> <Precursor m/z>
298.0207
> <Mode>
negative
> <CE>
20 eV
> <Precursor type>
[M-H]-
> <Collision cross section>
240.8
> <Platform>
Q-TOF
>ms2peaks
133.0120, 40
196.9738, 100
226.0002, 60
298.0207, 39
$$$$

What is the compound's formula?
C12H13NO4S2
Give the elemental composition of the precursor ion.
C12H12NO4S2-
Major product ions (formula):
226.0002 C9H8NO2S2-; 196.9738 C8H5O2S2-; 133.0120 C8H5S-
Which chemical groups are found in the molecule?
carboxylic acid, sulfonamide, benzene ring, thiophene
Proposed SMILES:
CC(C(=O)O)N(C)S(=O)(=O)c1csc2ccccc12
